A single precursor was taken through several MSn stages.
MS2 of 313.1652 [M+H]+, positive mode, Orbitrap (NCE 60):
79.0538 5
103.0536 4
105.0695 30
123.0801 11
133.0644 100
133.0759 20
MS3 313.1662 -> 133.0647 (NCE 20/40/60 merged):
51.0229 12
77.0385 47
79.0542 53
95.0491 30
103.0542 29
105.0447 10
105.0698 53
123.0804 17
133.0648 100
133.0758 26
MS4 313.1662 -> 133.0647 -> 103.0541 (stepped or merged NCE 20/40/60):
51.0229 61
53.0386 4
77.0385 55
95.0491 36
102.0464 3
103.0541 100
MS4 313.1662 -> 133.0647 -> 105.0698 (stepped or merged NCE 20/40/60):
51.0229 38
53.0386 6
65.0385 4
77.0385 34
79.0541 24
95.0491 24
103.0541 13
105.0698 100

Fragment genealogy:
C17H21N4O2+ -(C8H12N4O)-> C9H9O+ -(CH2O)-> C8H7+
C17H21N4O2+ -(C8H12N4O)-> C9H9O+ -(CO)-> C8H9+
{"formula": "C17H20N4O2", "smiles": "Cc1ccc(C(=O)NCCCNC(=O)c2cnccn2)cc1C"}
